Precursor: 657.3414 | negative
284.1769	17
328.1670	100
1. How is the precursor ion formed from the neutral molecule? [2M-H]-
2. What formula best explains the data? C18H23N3O3
3. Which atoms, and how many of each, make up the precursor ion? C36H45N6O6-
4. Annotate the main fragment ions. 328.1670 C18H22N3O3-; 284.1769 C17H22N3O-
5. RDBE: 9
6. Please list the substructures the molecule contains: carboxylic acid; amide; benzene ring; pyrazole
7. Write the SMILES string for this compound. c1ccccc1-n1cc(CNC(=O)C(C)(C)C(=O)O)c(C(C)C)n1
8. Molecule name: 2,2-dimethyl-2-({[1-phenyl-3-(propan-2-yl)-1H-pyrazol-4-yl]methyl}carbamoyl)acetic acid
9. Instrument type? Bruker timsTOF Pro 2
10. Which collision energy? 20 eV
11. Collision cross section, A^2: 247.6
